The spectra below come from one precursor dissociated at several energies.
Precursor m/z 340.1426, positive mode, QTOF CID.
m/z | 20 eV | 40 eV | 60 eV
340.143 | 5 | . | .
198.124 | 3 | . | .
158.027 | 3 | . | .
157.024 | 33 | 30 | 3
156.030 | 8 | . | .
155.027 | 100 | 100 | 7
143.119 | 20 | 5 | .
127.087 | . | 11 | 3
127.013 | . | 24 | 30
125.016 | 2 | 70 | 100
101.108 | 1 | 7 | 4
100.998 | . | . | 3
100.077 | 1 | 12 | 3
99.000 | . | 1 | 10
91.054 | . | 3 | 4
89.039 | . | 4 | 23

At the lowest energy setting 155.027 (C8H8ClO+) is the base peak; at the highest, 125.016 (C7H6Cl+) is.
Adduct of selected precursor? [M+H]+
Based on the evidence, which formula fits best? C16H22ClN3O3
Connectivity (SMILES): COc1cc(Cl)ccc1CNC(=O)N1CCCN(C(C)=O)CC1
